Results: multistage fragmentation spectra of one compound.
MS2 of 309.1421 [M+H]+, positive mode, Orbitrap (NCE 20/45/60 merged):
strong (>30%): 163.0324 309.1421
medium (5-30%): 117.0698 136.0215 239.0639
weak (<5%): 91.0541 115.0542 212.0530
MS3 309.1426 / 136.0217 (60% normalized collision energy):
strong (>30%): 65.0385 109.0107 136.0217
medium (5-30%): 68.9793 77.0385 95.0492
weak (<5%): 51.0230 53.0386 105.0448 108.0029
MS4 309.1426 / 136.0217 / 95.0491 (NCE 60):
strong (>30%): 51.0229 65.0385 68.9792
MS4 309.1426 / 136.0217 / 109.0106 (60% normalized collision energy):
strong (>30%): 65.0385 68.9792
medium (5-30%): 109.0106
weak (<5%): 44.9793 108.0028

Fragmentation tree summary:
C19H21N2S+, minus C12H15N gives C7H6NS+, minus CHN gives C6H5S+
- State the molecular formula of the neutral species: C19H20N2S
- Output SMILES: CC(C)C1CN2C(=NC1c1ccccc1)Sc1ccccc12
